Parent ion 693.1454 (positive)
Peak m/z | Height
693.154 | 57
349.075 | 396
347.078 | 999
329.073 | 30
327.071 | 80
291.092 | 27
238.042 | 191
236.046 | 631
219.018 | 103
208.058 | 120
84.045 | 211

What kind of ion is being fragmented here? [2M+H]+
Top-ranked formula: C15H14ClF3N2O2
Structural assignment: O=C1CCC(C(=O)NC2(c3cc(C(F)(F)F)ccc3Cl)CC2)N1
MS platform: Bruker timsTOF Pro 2
CE: 20/40/60 eV combined
Collision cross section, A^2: 230.9
